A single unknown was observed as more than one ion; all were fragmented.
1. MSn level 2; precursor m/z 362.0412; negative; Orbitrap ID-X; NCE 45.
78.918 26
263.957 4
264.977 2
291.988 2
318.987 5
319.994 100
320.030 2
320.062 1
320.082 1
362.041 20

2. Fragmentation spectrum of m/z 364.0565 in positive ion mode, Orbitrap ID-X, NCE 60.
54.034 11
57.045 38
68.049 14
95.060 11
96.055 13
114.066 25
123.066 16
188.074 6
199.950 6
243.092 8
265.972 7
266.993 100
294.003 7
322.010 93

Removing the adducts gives 363.0485 from 362.0412 as [M-H]-, 363.0492 from 364.0565 as [M+H]+.
Determine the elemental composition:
C15H15BrFN5
Note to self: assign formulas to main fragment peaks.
from the [M-H]- precursor, 319.994 C12H8BrFN5-; 318.987 C12H7BrFN5-; 78.918 Br-
Tentative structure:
Cc1nc(-c2cnc(-c3ccc(Br)cc3F)[nH]2)n(C(C)C)n1
